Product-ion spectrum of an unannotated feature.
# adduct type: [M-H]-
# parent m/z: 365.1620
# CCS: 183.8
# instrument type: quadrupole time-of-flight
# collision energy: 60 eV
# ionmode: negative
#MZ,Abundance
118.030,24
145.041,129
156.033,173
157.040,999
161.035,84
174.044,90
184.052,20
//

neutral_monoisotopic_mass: 366.1692. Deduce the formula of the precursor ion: C20H21N4O3-. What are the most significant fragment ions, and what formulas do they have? 157.040 C9H5N2O-; 156.033 C9H4N2O-; 145.041 C8H5N2O-. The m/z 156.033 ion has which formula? C9H4N2O-. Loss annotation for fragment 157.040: C11H16N2O2. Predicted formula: C20H22N4O3. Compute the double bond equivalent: 12. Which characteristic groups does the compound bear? amide, primary amine, benzene ring, pyrimidine. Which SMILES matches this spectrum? NCCCN(Cc1ccccc1)C(=O)Cn1c(=O)[nH]c2ccccc2c1=O.
